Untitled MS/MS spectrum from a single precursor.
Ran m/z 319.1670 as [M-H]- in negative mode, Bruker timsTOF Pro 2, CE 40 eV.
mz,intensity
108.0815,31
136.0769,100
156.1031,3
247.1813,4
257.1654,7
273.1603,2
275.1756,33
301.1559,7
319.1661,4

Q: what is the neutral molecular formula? C17H24N2O4. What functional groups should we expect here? carboxylic acid, amide, phenol, pyridine, piperidine. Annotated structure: CC(C)c1cc(C(=O)N2CCCCC2CCC(=O)O)cc(O)n1.
